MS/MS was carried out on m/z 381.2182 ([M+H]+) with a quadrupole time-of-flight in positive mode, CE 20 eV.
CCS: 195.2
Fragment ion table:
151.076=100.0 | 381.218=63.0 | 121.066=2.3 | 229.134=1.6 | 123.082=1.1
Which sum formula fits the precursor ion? C23H29N2O3+. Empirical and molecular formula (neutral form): C23H28N2O3. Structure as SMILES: COc1ccc(OC)c(CN2CCN(C(=O)C3(c4ccccc4)CC3)CC2)c1.
